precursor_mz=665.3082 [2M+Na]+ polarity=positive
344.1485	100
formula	C18H19N5O
fragments	344.1485 C18H19N5NaO+
rdbe	12
instrument	Bruker timsTOF Pro 2
collision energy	40 eV
ccs	262.3
